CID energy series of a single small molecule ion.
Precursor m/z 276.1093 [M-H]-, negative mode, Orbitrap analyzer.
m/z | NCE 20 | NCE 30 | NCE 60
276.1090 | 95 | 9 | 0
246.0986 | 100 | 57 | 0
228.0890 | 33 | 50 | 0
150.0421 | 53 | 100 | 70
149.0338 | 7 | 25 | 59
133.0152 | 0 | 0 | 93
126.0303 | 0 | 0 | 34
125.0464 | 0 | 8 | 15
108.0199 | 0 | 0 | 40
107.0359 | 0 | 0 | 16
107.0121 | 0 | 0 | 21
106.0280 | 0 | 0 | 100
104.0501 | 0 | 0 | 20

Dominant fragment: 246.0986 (C11H12N5O2-) at low energy, 106.0280 (C4H2N4-) at high energy.
Q: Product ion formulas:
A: 246.0986 C11H12N5O2-; 228.0890 C11H10N5O-; 150.0421 C5H4N5O-; 149.0338 C5H3N5O-; 133.0152 C5HN4O-; 107.0359 C4H3N4-; 106.0280 C4H2N4-
Q: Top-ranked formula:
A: C12H15N5O3
Q: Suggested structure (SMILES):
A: C=C1C(CO)C(O)CC1n1cnc2c(=O)nc(N)[nH]c21
Q: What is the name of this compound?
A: Entecavir
